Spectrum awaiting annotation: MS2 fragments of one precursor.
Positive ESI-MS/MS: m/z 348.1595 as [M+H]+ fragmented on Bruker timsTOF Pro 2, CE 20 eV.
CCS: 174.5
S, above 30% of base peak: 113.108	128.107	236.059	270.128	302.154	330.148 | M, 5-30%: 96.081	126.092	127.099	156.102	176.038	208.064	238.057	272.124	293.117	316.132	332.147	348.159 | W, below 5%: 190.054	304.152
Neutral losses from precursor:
H2O (water) to 330.148, CH2O2 (formic acid (or H2O + CO)) to 302.154
What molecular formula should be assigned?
C14H25N3O5S
Substructures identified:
carboxylic acid; methoxy; nitrile; sulfonamide; piperidine
Top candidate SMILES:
CCN(CC(C)C#N)S(=O)(=O)N1CCC(COC)(C(=O)O)CC1
So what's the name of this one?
1-[(2-cyano-2-methylethyl)(ethyl)sulfamoyl]-4-(methoxymethyl)piperidine-4-carboxylic acid
